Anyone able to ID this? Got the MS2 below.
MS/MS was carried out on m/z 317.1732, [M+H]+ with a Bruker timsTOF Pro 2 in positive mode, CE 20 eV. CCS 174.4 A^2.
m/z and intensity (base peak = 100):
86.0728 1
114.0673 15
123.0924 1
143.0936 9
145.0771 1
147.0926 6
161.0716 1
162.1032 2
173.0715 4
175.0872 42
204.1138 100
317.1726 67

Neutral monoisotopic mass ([M+H]+): 317.1732 - 1.0073 = 316.1659 Da
30 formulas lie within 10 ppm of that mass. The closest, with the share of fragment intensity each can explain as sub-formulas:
C12H21FN6O3 0.0 ppm, 98%
C15H20N6O2 +3.6 ppm, 100%
C10H21ClN10 +6.3 ppm, 87%
Rather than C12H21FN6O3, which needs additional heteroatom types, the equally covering C15H20N6O2 is selected (+3.6 ppm, RDBE 9).
Sub-formulas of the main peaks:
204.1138 C11H14N3O+, loss of C4H7N3O
175.0872 C10H11N2O+, loss of C5H10N4O
173.0715 C10H9N2O+, loss of C5H12N4O
147.0926 C9H11N2+, loss of C6H10N4O2
143.0936 C5H11N4O+, loss of C10H10N2O
114.0673 C4H8N3O+, loss of C11H13N3O
Parts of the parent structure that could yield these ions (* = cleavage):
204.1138 *CNC1CC(=O)N(C)C1c1cccnc1
175.0872 *C1CC(=O)N(C)C1c1cccnc1
173.0715 *C1CC(=O)N(C)C1c1cccnc1
143.0936 *NCc1nc(N(C)C)no1
The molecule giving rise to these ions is CN(C)c1noc(CNC2CC(=O)N(C)C2c2cccnc2)n1 (C15H20N6O2).
